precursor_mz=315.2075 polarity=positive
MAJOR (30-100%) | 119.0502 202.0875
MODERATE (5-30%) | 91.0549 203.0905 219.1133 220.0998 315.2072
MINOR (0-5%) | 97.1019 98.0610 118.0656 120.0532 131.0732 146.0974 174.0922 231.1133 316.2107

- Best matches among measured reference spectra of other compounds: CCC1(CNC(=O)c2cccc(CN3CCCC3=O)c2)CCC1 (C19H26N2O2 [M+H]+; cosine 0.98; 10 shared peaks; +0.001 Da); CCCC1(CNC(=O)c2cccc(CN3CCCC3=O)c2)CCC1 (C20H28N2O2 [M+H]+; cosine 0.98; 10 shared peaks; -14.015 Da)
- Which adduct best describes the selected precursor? [M+H]+
- How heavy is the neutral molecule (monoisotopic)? 314.1994
- Which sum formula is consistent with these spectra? C19H26N2O2
- Can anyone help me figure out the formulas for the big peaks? 202.0875 C12H12NO2+, 119.0502 C8H7O+, 91.0549 C7H7+
- Identify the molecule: 3-[(2-oxopyrrolidin-1-yl)methyl]-N-{[1-(propan-2-yl)cyclopropyl]methyl}benzamide
- Structure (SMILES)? CC(C)C1(CNC(=O)c2cccc(CN3CCCC3=O)c2)CC1
- Which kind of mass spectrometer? Bruker timsTOF Pro 2
- Which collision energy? 20/40/60 eV combined
- CCS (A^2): 179.6
